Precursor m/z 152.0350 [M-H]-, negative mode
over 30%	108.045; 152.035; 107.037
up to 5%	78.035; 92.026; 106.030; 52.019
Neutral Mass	153.0426
Candidate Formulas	C5H9F2NS (-0.7 ppm), C7H7NO3 (-2.1 ppm)
Formula	C7H7NO3
Rdbe	5
Name	5-Aminosalicylic acid
Smiles	Nc1ccc(O)c(C(=O)O)c1
Instrument	Orbitrap ID-X, MSn scans merged into one pseudo-MS2
Collision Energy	stepped or merged NCE 20/30/40/60
